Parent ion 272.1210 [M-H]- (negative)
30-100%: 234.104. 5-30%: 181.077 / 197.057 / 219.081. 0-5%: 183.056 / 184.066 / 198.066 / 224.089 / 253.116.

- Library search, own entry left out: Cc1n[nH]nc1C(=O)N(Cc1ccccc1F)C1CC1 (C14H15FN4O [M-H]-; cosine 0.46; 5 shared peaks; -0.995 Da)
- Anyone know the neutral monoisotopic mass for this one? 273.1277
- Candidate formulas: C17H20ClN (-0.6 ppm), C15H16FN3O (+2.0 ppm), C9H18F3N3O3 (-6.4 ppm), C10H19N5O2S (+8.5 ppm), C9H21ClFN3O3 (+10.0 ppm); 16 CHNOPSFCl formulas within 10 ppm
- Best-fit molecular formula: C15H16FN3O
- Structure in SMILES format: O=C(c1cc[nH]n1)N(Cc1ccccc1F)C1CCC1
- Name: N-cyclobutyl-N-[(2-fluorophenyl)methyl]-1H-pyrazole-3-carboxamide
- MS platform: Bruker timsTOF Pro 2
- Energy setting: 20 eV
- CCS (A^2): 166.2
